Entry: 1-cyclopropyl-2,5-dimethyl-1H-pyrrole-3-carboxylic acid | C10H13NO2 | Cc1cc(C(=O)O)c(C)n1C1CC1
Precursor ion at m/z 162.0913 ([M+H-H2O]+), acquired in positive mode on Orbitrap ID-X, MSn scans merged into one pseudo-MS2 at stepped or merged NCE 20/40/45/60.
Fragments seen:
mz,intensity,formula
41.0384,6,C3H5+
51.0229,4,
52.0306,5,
65.0384,9,
66.0462,2,
77.0384,3,C6H5+
91.0540,13,C7H7+
92.0493,5,C6H6N+
93.0571,7,C6H7N+
93.0696,2,
95.0489,10,
110.0599,5,C6H8NO+
118.0648,3,C8H8N+
120.0442,8,C7H6NO+
121.0519,7,C7H7NO+
122.0598,5,C7H8NO+
134.0962,4,C9H12N+
162.0913,100,C10H12NO+
